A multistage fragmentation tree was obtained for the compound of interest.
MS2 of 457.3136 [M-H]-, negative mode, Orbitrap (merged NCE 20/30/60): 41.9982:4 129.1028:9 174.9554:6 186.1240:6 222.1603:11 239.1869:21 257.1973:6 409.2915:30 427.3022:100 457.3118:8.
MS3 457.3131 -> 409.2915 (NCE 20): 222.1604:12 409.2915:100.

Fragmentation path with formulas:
C21H41N6O5- -(CH4O2)-> C20H37N6O3-
State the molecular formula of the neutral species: C21H42N6O5. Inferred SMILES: CC(C)CC(N)C(=O)NC(CO)C(=O)NC(CCCCN)C(=O)NC(CC(C)C)C(N)=O. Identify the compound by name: LSKL, Inhibitor of Thrombospondin (TSP-1).
